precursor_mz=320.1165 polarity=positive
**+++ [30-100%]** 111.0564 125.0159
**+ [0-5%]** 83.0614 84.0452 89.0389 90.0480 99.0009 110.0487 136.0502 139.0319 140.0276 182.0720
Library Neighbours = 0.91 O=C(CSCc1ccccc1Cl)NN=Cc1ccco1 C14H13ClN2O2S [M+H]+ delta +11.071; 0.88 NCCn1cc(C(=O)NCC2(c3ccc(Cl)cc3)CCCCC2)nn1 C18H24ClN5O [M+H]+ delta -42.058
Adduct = [M+H]+
Neutral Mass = 319.1088
Candidate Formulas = C7H20ClFN7O2P (+1.1 ppm), C16H18ClN3O2 (+1.5 ppm), C15H23Cl2NO2 (-4.3 ppm), C9H15ClFN9O (+6.3 ppm), C8H23Cl2N7S (-6.4 ppm); 56 CHNOPSFCl formulas within 10 ppm
Formula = C16H18ClN3O2
Precursor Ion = C16H19ClN3O2+
Fragments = 140.0276 C7H7ClN+, 125.0159 C7H6Cl+, 111.0564 C5H7N2O+, 89.0389 C7H5+
Diagnostic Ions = 125.0159 = chlorobenzyl
Smiles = COc1nccc(C(=O)N(Cc2cccc(Cl)c2)C(C)C)n1
Instrument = Bruker timsTOF Pro 2
Collision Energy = 40 eV
Ccs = 248.1
